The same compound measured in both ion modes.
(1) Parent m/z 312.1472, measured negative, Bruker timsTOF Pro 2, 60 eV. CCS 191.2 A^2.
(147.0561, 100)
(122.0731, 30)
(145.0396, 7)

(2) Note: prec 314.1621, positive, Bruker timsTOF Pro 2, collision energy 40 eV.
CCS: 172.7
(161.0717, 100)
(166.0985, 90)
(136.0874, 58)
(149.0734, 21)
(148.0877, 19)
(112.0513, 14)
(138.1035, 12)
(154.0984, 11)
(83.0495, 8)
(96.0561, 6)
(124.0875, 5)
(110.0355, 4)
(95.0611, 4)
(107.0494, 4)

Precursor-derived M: 313.1545 from 312.1472 as [M-H]-, 313.1548 from 314.1621 as [M+H]+.
Q: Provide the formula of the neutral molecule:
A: C16H19N5O2
Q: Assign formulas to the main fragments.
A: from the [M+H]+ precursor, 166.0985 C8H12N3O+, 161.0717 C9H9N2O+, 148.0877 C8H10N3+, 136.0874 C7H10N3+, 112.0513 C4H6N3O+
Q: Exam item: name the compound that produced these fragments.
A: 5-methyl-N-{[(2S,3S)-2-(5-methyl-4H-1,2,4-triazol-3-yl)oxolan-3-yl]methyl}-1,3-benzoxazol-2-amine
Q: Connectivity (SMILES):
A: Cc1ccc2oc(NCC3CCOC3c3nnc(C)[nH]3)nc2c1
